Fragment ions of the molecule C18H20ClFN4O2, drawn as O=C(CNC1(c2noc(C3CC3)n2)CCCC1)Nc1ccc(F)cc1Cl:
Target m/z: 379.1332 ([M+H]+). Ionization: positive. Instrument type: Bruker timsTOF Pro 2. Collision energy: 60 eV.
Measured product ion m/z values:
| Product m/z | INTENSITY | annotation |
| :-: | :-: | :-: |
| 65.0390 | 4 | C5H5+ |
| 67.0546 | 31 | C5H7+ |
| 68.0503 | 6 |  |
| 69.0338 | 5 |  |
| 96.0812 | 100 | C6H10N+ |
| 109.0766 | 12 | C6H9N2+ |
| 146.0173 | 9 | C6H6ClFN+ |
| 177.1033 | 3 |  |
CCS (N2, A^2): 194.3
